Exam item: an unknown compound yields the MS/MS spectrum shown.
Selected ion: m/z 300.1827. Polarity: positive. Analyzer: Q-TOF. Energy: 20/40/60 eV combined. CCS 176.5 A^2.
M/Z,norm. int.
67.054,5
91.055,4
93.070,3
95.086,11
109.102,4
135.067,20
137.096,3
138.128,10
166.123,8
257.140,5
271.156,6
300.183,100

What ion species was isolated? [M+H]+. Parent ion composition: C16H22N5O+. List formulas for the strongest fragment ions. 271.156 C15H19N4O+, 257.140 C14H17N4O+, 138.128 C9H16N+, 135.067 C6H7N4+, 95.086 C7H11+. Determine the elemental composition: C16H21N5O. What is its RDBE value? 9. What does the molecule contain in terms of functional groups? secondary amine; pyrrolidine; pyrimidine. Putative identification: 4-[3-(5-methylpyrimidin-4-yl)-1,2,4-oxadiazol-5-yl]-2-azaspiro[4.5]decane. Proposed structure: Cc1cncnc1-c1noc(C2CNCC23CCCCC3)n1.
